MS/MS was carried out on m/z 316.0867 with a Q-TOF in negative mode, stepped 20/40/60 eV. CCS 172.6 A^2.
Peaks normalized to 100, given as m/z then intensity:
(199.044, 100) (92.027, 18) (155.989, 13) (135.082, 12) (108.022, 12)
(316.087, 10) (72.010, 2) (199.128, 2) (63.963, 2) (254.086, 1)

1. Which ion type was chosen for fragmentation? [M-H]-
2. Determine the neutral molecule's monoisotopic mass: 317.0933
3. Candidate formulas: C13H19NO6S (+2.1 ppm), C12H9F2N9 (-2.9 ppm), C9H18F2N3O5P (-3.9 ppm); 55 CHNOPSFCl formulas within 10 ppm
4. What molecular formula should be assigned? C13H19NO6S
5. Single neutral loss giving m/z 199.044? C4H7NO3
6. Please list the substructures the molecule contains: carboxylic acid; alcohol; sulfonamide; benzene ring
7. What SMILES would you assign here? CC(C)Oc1ccc(S(=O)(=O)NC(C(=O)O)C(C)O)cc1
